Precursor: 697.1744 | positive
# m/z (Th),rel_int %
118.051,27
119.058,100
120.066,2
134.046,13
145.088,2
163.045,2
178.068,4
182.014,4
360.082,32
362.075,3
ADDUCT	[2M+Na]+
NEUTRAL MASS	337.0919
FORMULA	C15H19N3O2S2
SMILES	Cc1nc(S(=O)(=O)N2c3ccccc3SC(C)C2C)cn1C
INSTRUMENT	Bruker timsTOF Pro 2
COLLISION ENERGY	60 eV
CCS	247.7
